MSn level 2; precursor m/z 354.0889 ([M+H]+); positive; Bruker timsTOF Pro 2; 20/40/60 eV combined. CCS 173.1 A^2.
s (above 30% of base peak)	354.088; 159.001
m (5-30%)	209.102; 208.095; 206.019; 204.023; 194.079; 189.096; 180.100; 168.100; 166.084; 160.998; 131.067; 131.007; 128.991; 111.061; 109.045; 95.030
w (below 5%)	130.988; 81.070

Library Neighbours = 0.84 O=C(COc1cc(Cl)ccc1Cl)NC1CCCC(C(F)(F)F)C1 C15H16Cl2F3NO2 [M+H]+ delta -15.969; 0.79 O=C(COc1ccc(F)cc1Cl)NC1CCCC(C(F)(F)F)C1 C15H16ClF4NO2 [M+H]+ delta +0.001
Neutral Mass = 353.0806
Formula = C15H16ClF4NO2
Fragments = 209.102 C9H14F3NO+; 208.095 C9H13F3NO+; 204.023 C8H8ClFNO2+; 180.100 C8H13F3N+; 159.001 C7H5ClFO+; 128.991 C6H3ClF+; 111.061 C7H8F+; 95.030 C6H4F+
Groups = amide; benzene ring; trifluoromethyl; aryl fluoride; aryl chloride
Smiles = O=C(COc1ccc(F)cc1Cl)NC1CCCCC1C(F)(F)F
